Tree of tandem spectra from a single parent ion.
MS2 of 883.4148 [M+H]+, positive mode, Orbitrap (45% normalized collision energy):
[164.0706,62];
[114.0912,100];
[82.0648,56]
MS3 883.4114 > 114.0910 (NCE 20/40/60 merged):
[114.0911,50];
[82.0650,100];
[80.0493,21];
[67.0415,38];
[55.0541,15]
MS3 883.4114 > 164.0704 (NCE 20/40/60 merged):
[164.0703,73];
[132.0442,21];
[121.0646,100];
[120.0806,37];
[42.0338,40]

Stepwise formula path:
C49H55N8O8+ -(C43H43N7O7)-> C6H12NO+
C49H55N8O8+ -(C40H45N7O6)-> C9H10NO2+
{"formula": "C49H54N8O8", "class": "Naphthopyrans", "name": "Velpatasvir", "smiles": "COCC1CC(c2ncc(-c3ccc4c(c3)COc3cc5c(ccc6[nH]c(C7CCC(C)N7C(=O)C(NC(=O)OC)C(C)C)nc65)cc3-4)[nH]2)N(C(=O)C(NC(=O)OC)c2ccccc2)C1"}
